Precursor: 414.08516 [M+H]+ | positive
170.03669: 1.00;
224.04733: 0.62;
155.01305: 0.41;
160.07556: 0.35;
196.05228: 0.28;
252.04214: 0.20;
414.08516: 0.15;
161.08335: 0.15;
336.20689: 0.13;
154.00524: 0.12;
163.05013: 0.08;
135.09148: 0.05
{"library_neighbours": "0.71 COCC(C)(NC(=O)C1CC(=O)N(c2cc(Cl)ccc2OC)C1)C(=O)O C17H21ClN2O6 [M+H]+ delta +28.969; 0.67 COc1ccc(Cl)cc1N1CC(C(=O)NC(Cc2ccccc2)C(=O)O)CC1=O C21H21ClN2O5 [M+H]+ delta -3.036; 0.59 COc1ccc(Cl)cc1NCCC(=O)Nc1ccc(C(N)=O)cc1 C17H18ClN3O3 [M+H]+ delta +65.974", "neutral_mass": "413.0778", "candidate_formulas": "C20H16ClN3O5 (+0.1 ppm), C11H17F5N3O6P (+0.9 ppm), C20H19Cl2F2NO2 (+4.3 ppm); 116 CHNOPSFCl formulas within 5 ppm", "formula": "C20H16ClN3O5", "fragments": "224.04733 C11H11ClNO2+; 196.05228 C10H11ClNO+; 170.03669 C8H9ClNO+; 163.05013 C8H7N2O2+; 160.07556 C10H10NO+; 154.00524 C7H5ClNO+", "smiles": "COc1ccc(Cl)cc1N1CC(c2nc(-c3ccc4c(c3)OCO4)no2)CC1=O", "instrument": "Orbitrap ID-X", "collision_energy": "stepped or merged NCE 20/30/60"}
